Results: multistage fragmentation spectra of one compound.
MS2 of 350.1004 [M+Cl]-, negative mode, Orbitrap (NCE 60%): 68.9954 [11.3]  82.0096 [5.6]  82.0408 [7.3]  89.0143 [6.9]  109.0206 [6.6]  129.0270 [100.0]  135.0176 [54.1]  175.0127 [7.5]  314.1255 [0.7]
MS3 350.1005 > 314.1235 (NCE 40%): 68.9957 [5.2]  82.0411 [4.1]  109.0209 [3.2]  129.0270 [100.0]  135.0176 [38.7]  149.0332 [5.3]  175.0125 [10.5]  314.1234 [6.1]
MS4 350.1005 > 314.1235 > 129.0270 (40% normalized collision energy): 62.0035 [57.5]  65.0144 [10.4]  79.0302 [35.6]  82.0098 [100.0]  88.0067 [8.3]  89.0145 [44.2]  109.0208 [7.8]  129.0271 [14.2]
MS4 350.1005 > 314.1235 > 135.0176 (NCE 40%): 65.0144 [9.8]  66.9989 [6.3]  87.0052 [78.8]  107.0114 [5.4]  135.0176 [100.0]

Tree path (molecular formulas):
C13H16ClF3N5O- -(ClH)-> C13H15F3N5O- -(C8H12FN3O)-> C5H3F2N2-
C13H16ClF3N5O- -(ClH)-> C13H15F3N5O- -(C9H13N3O)-> C4H2F3N2-
- Elemental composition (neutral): C13H16F3N5O
- Enter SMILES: CCCCn1nccc1NC(=O)Cn1ccc(C(F)(F)F)n1
